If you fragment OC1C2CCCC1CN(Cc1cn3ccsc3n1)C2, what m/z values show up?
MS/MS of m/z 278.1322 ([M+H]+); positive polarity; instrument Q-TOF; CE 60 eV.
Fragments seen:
137.0175:100[C6H5N2S+] 111.0017:79 110.0065:7
